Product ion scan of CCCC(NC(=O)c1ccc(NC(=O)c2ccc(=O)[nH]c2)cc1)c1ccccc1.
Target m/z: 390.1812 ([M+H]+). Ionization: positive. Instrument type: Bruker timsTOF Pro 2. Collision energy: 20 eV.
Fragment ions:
intense (30-100%): m/z 91.055 [C7H7+], 241.062 [C13H9N2O3+], 258.088 [C13H12N3O3+]
moderate (5-30%): m/z 133.102 [C10H13+], 390.182 [C23H24N3O3+]
faint (0-5%): m/z 120.045 [C7H6NO+]
Collision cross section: 208.1
